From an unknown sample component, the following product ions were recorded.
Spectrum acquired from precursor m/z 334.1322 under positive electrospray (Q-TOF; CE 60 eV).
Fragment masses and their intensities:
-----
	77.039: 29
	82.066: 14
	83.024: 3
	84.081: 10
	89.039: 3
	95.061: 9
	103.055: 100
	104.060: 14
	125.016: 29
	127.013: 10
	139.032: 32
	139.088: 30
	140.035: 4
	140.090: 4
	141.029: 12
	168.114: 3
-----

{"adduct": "[M+H]+", "neutral_mass": "333.1244", "precursor_ion": "C17H21ClN3O2+", "formula": "C17H20ClN3O2", "rdbe": "9", "smiles": "O=C(CCc1ccccc1Cl)N1CCCC(c2nc(C)no2)C1", "name": "3-(2-chlorophenyl)-1-[3-(3-methyl-1,2,4-oxadiazol-5-yl)piperidin-1-yl]propan-1-one"}
